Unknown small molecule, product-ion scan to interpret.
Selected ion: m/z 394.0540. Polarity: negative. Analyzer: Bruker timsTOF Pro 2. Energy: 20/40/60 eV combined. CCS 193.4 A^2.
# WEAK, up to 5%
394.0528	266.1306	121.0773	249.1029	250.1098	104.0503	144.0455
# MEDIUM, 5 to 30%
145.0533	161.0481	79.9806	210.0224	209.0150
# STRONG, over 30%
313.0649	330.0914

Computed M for [M-H]-: 394.0540 + 1.0073 = 395.0613
Mass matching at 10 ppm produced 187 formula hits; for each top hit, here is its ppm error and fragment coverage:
C16H17N3O5S2 +0.8 ppm, 100%
C10H23Cl2N5O3S2 -1.7 ppm, 99%
C18H14N5O2PS +1.8 ppm, 99%
While C16H17N3O5S2 and C10H23Cl2N5O3S2 explain an equal share of the peaks, the assignment goes to C16H17N3O5S2 (+0.8 ppm, RDBE 10).
Diagnostic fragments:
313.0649 C16H13N2O3S-, loss of H3NO2S
210.0224 C9H8NO3S-, loss of C7H8N2O2S
209.0150 C9H7NO3S-, loss of C7H9N2O2S
145.0533 C9H7NO-, loss of C7H9N2O4S2
79.9806 H2NO2S-, loss of C16H14N2O3S
Here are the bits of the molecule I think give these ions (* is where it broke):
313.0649 *Cc1ccc(NS(=O)(=O)c2ccc3c(c2)CCC(=O)N3)cc1
210.0224 *S(=O)(=O)c1ccc2c(c1)CCC(=O)N2
209.0150 *S(=O)(=O)c1ccc2c(c1)CCC(=O)N2
145.0533 *c1ccc2c(c1)CCC(=O)N2
Hit: 2-oxo-N-[4-(sulfamoylmethyl)phenyl]-1,2,3,4-tetrahydroquinoline-6-sulfonamide, C16H17N3O5S2, NS(=O)(=O)Cc1ccc(NS(=O)(=O)c2ccc3c(c2)CCC(=O)N3)cc1
